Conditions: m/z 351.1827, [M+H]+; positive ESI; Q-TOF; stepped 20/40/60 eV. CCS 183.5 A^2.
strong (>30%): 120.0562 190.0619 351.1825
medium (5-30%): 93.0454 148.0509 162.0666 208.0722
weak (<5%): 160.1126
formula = C20H22N4O2
precursor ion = C20H23N4O2+
rdbe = 12
smiles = Cc1ccc2c(c1C)N(C(=O)c1nc(-c3cnn(C)c3)oc1C)CCC2
name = 7,8-dimethyl-1-[5-methyl-2-(1-methyl-1H-pyrazol-4-yl)-1,3-oxazole-4-carbonyl]-1,2,3,4-tetrahydroquinoline
